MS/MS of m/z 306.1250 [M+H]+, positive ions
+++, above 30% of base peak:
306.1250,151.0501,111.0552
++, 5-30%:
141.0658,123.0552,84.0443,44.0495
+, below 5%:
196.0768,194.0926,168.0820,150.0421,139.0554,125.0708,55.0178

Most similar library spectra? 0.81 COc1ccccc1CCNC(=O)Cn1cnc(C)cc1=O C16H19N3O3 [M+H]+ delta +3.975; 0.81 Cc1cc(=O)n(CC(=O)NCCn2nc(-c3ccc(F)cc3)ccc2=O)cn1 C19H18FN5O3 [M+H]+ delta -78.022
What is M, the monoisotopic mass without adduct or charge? 305.1176
Candidate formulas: C15H16FN3O3 (+0.5 ppm), C12H21Cl2N5 (+1.1 ppm), C13H18F3N3S (+1.2 ppm), C10H19F4N3OS (-2.5 ppm); 21 CHNOPSFCl formulas within 5 ppm
Which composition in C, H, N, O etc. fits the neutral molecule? C15H16FN3O3
Which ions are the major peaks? 151.0501 C7H7N2O2+; 123.0552 C6H7N2O+; 111.0552 C5H7N2O+; 84.0443 C4H6NO+; 55.0178 C3H3O+; 44.0495 C2H6N+
Which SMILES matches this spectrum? c1(OCCNC(=O)Cn2cnc(C)cc2=O)ccc(F)cc1
MS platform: Orbitrap ID-X
Collision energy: 30% (normalized)
